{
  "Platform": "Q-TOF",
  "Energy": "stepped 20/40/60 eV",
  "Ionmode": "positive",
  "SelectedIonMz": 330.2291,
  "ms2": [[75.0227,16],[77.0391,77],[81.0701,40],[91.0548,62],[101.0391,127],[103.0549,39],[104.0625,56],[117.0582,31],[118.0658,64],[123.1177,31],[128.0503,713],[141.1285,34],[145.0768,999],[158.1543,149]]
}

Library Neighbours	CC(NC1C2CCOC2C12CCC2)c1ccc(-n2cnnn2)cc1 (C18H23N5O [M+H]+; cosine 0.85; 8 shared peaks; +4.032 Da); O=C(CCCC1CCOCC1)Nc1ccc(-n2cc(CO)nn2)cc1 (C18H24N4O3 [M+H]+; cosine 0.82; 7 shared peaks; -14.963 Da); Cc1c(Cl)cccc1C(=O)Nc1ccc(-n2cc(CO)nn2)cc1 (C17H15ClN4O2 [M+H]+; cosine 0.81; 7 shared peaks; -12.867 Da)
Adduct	[M+H]+
Formula	C18H27N5O
Fragments	158.1543 C9H20NO+, 101.0391 C8H5+, 77.0391 C6H5+
Groups	secondary amine; benzene ring
Smiles	CC(NCC1CCCOC1C(C)C)c1ccc(-n2cnnn2)cc1
